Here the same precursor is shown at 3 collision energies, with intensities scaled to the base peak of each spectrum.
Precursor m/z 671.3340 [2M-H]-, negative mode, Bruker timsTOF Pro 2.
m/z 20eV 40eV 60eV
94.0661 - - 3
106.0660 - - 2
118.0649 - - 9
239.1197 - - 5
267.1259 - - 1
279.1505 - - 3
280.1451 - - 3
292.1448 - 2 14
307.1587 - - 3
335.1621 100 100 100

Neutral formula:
C18H20N6O
Substance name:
1-cyclopropyl-2,5-dimethyl-N-{4-[(1H-1,2,3,4-tetrazol-5-yl)methyl]phenyl}-1H-pyrrole-3-carboxamide
Propose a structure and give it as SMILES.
Cc1cc(C(=O)Nc2ccc(Cc3nnn[nH]3)cc2)c(C)n1C1CC1
